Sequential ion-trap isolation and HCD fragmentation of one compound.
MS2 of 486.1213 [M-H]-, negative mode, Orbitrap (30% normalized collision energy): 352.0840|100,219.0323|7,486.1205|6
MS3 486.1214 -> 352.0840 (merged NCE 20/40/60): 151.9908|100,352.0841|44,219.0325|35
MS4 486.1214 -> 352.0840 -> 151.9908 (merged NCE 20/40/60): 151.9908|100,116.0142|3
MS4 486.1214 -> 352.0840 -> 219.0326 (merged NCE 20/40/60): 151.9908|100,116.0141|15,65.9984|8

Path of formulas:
C27H21ClN3O4- -(C8H6O2)-> C19H15ClN3O2- -(C8H7NO)-> C11H8ClN2O-
Question: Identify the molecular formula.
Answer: C27H22ClN3O4
Question: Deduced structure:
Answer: Cn1nc(C(=O)N(Cc2ccccc2)Cc2ccc(C(=O)O)cc2)c2c1-c1cc(Cl)ccc1OC2
Question: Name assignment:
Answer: Nidufexor
